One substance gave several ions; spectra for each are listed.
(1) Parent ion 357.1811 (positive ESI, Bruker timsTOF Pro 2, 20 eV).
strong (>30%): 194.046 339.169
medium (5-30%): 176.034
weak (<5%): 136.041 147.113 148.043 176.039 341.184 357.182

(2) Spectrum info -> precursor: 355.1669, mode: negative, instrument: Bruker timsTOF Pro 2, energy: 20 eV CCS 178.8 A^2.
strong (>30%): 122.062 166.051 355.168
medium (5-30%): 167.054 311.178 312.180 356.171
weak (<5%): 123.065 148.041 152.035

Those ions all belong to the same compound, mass 356.1738 from 357.1811 as [M+H]+; 356.1742 from 355.1669 as [M-H]-.
- What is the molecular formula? C20H24N2O4
- What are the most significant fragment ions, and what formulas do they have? from the [M-H]- precursor, 311.178 C19H23N2O2-, 166.051 C8H8NO3-, 122.062 C7H8NO-
- Which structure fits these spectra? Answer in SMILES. Cc1cc(C)c(CCNC(=O)COC(=O)c2ccc(C)[nH]c2=O)c(C)c1
- Compound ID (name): {[2-(2,4,6-trimethylphenyl)ethyl]carbamoyl}methyl 6-methyl-2-oxo-1,2-dihydropyridine-3-carboxylate
